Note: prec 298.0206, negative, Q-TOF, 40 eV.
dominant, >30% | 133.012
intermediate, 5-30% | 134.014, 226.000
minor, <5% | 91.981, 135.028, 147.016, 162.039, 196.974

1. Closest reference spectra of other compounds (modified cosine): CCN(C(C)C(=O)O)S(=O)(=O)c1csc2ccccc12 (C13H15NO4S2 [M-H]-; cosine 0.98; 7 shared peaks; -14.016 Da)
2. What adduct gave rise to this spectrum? [M-H]-
3. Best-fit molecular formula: C12H13NO4S2
4. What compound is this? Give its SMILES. CC(C(=O)O)N(C)S(=O)(=O)c1csc2ccccc12
